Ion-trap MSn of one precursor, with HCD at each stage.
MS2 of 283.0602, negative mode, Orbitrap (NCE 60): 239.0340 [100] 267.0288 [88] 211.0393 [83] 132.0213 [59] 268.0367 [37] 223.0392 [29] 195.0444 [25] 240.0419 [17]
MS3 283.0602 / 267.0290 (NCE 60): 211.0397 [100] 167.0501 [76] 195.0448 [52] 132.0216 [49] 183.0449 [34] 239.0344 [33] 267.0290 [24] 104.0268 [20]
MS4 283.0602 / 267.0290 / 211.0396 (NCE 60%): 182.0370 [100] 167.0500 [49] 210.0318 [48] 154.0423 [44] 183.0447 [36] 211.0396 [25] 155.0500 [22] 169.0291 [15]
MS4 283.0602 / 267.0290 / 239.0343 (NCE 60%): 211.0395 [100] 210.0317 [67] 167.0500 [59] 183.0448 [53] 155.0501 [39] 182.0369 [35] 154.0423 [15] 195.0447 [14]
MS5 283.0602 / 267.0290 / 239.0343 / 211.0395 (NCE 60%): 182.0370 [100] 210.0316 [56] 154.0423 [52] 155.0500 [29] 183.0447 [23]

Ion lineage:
C16H11O5-, minus CH4 gives C15H7O5-, minus C2O2 gives C13H7O3-
C16H11O5-, minus CH4 gives C15H7O5-, minus CO gives C14H7O4-, minus CO gives C13H7O3-
1. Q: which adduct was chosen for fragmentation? [M-H]-
2. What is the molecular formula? C16H12O5
3. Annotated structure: COc1ccc(-c2coc3cc(O)cc(O)c3c2=O)cc1
4. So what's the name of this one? biochanin A
